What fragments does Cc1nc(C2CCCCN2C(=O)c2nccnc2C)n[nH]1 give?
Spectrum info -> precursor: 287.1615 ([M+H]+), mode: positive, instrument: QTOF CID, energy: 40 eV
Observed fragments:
150.1031; 44 (C8H12N3+)
135.0791; 6
134.0718; 6 (C7H8N3+)
122.0718; 13 (C6H8N3+)
121.0402; 18 (C6H5N2O+)
96.0558; 8 (C4H6N3+)
93.0450; 100 (C5H5N2+)
92.0496; 6 (C6H6N+)
84.0810; 8 (C5H10N+)
66.0340; 5 (C4H4N+)
